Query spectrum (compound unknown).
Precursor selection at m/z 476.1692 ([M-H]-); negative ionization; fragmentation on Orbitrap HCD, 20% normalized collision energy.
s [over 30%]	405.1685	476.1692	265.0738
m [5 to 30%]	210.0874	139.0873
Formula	C22H28ClN5O5
Class	Hybrid peptides
Smiles	CC(C)(C)C(NC(=O)c1ccc(N)c(Cl)c1)C(=O)N1CCCC1C(=O)NC(C#N)CC(=O)O
